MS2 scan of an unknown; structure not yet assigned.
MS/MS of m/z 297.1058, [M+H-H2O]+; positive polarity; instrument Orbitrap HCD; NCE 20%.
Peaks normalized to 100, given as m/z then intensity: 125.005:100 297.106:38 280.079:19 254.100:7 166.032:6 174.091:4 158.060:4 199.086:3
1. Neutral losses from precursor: H3N (ammonia) to 280.079
2. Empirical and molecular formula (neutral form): C17H18N2O2S
3. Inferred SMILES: Cc1csc(C(=O)NCC(O)c2cn(C)c3ccccc23)c1
